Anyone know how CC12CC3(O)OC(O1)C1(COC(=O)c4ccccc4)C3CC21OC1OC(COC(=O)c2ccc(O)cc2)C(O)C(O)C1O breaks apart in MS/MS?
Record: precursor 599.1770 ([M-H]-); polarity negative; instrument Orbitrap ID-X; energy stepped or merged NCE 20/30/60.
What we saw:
large (> 30 %): [137.0236 [C7H5O3-] / 281.0657 [C13H13O7-] / 121.0288 [C7H5O2-]]
medium (5–30 %): [93.0339 [C6H5O-] / 431.1341 [C22H23O9-] / 149.0599 [C9H9O2-] / 179.0340 [C9H7O4-] / 599.1768 [C30H31O13-] / 429.1187 [C22H21O9-] / 447.1294 [C22H23O10-] / 239.0552 [C11H11O6-] / 177.0549 [C10H9O3-] / 71.0132 [C3H3O2-] / 136.0158 [C7H4O3-] / 101.0237 [C4H5O3-] / 151.0392 [C8H7O3-]]
